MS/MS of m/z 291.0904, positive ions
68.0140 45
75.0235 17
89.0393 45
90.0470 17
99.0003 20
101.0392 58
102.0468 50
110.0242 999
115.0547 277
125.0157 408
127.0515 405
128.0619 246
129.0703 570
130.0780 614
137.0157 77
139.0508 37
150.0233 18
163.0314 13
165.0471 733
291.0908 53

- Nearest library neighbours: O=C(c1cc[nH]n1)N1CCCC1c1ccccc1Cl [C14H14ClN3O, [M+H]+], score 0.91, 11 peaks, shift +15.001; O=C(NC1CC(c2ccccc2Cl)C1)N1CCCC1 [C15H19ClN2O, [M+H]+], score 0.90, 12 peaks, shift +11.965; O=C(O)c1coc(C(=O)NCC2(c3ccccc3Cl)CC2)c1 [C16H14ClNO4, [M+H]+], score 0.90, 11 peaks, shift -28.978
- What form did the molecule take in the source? [M+H]+
- Based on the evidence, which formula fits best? C15H15ClN2O2
- Composition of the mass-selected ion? C15H16ClN2O2+
- List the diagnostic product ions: 125.0157 = chlorobenzyl
- Proposed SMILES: Cc1ocnc1C(=O)NCC1(c2ccccc2Cl)CC1
- MS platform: Bruker timsTOF Pro 2
- Energy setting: 20/40/60 eV combined
- Collision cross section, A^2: 161.1
